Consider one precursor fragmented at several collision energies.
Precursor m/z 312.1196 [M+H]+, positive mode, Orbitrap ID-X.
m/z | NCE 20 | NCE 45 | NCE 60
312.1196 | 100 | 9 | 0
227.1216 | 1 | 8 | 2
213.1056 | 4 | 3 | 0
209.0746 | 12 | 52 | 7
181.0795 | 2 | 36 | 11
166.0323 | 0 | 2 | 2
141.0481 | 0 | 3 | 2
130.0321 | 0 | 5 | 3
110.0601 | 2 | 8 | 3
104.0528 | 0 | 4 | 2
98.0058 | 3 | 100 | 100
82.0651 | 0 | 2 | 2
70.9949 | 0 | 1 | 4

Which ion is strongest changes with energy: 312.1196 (C14H22N3OS2+) at the low end, 98.0058 (C4H4NS+) at the high end.
Candidate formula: C14H21N3OS2. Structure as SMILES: O=C(C1CCCN(Cc2cncs2)C1)N1CCSCC1.
